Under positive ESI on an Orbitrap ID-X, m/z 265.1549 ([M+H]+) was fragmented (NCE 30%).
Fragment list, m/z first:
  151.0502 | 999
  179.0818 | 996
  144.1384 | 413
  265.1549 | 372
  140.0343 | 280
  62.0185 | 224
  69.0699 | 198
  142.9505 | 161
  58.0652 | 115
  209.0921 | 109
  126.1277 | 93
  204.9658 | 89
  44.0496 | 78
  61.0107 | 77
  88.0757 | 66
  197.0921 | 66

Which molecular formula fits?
C14H20N2O3
Putative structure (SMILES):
CC(C)C1CN(C(=O)c2ncccc2O)CCCO1
